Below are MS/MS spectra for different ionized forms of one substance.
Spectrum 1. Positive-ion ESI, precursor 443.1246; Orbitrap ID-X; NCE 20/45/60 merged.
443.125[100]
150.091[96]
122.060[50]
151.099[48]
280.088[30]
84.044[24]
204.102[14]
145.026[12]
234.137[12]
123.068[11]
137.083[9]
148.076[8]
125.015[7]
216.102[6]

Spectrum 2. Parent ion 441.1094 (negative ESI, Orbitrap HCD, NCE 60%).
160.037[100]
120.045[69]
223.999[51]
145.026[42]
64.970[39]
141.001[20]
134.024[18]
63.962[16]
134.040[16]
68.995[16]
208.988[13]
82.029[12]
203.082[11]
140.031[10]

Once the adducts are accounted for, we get 442.1173 from 443.1246 as [M+H]+, 442.1167 from 441.1094 as [M-H]-.
Formula: C20H21F3N2O4S
Fragments: from the [M-H]- precursor, 134.024 C7H4NO2-, 120.045 C7H6NO-, 68.995 CF3-, 64.970 HO2S-, 63.962 O2S-
Smiles: CCOc1ccc(N2CC(CNS(=O)(=O)c3ccccc3C(F)(F)F)CC2=O)cc1
